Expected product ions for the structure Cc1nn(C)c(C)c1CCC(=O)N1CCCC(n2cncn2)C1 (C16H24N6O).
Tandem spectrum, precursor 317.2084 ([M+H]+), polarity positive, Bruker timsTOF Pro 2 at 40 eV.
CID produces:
+++ (>30%): 84.081 [C5H10N+] 123.092 [C7H11N2+] 165.103 [C9H13N2O+] | ++ (5-30%): 111.092 [C6H11N2+] | + (<5%): 153.113 [C7H13N4+]
CCS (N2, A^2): 164.6
